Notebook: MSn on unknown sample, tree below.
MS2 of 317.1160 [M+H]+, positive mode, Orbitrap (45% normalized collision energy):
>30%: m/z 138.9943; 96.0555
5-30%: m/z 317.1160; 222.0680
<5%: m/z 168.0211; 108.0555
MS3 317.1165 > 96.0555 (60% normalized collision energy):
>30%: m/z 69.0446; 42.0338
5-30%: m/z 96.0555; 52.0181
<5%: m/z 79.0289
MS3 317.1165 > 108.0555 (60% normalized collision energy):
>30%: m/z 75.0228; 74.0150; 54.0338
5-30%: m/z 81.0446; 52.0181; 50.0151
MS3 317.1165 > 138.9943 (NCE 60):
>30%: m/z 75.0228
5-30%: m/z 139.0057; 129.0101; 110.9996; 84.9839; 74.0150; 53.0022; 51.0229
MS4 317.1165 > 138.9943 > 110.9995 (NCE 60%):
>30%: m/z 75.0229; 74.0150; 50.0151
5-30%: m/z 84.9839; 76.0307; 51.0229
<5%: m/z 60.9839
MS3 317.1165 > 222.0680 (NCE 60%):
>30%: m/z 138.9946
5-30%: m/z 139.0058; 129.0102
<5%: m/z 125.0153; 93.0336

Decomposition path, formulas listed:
C16H18ClN4O+ -(C12H12ClNO)-> C4H6N3+
C16H18ClN4O+ -(C11H12ClNO)-> C5H6N3+
C16H18ClN4O+ -(C9H14N4)-> C7H4ClO+ -(CO)-> C6H4Cl+
C16H18ClN4O+ -(C4H5N3)-> C12H13ClNO+
Formula: C16H17ClN4O
Smiles: O=C(c1ccccc1Cl)N1CCC(Nc2ccncn2)CC1
